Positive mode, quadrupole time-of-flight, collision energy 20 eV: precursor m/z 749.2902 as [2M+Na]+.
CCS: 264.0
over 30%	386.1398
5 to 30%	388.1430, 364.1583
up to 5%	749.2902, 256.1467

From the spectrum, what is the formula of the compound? C19H25NO4S
Annotated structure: CCOc1ccc(OCC)c(S(=O)(=O)N(CC)Cc2ccccc2)c1
Compound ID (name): N-benzyl-2,5-diethoxy-N-ethylbenzene-1-sulfonamide
